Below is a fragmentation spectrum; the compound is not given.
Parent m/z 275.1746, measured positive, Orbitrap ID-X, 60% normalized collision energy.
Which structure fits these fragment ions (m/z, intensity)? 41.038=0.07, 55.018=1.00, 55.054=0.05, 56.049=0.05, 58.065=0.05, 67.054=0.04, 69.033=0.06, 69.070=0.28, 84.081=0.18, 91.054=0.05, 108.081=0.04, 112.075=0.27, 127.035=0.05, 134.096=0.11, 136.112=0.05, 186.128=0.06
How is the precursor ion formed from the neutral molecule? [M+H]+
What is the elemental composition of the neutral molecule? C16H22N2O2
What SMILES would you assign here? N(C(=O)C1(C)CCC(=O)NC1)c1ccc(C)c(CC)c1
